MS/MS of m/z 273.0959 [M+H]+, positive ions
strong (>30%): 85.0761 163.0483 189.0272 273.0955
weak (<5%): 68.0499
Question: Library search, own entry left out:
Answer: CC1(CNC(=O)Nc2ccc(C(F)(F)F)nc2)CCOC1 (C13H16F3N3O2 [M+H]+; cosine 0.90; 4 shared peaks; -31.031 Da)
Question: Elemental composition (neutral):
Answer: C11H11F3N4O
Question: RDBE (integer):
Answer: 7
Question: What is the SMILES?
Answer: C(CCC#N)NC(=O)Nc1cc(C(F)(F)F)ccn1
Question: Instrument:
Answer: Bruker timsTOF Pro 2
Question: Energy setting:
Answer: 20 eV
Question: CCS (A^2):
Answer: 155.3
